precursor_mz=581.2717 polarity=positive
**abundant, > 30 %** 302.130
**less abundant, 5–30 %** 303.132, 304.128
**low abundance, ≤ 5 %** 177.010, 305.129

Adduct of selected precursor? [2M+Na]+
Anyone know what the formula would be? C14H21N3OS
Fragment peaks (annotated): 302.130 C14H21N3NaOS+, 177.010 C6H6N2NaOS+
Name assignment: N-[1-(1,3-thiazol-2-yl)ethyl]-7-azaspiro[3.5]nonane-7-carboxamide
Inferred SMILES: c1(C(C)NC(=O)N2CCC3(CCC3)CC2)nccs1
Which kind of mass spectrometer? Bruker timsTOF Pro 2
Energy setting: stepped 20/40/60 eV
CCS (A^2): 248.6
